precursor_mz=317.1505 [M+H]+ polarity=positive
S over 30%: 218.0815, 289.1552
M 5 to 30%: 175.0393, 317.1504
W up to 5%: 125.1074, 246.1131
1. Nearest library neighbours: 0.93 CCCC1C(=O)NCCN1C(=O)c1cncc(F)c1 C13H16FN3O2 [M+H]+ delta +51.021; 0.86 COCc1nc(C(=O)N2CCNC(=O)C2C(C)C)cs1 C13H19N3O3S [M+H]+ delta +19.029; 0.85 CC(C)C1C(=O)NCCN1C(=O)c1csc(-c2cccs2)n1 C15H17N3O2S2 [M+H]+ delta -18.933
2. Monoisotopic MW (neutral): 316.1423
3. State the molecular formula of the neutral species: C17H20N2O4
4. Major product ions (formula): 289.1552 C16H21N2O3+, 246.1131 C14H16NO3+, 218.0815 C12H12NO3+, 175.0393 C10H7O3+
5. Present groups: amide; lactam; methoxy; benzene ring; piperazine; furan
6. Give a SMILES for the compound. CCCC1C(=O)NCCN1C(=O)c1cc2cccc(OC)c2o1
7. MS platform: Bruker timsTOF Pro 2
8. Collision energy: 20 eV
9. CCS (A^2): 178.0
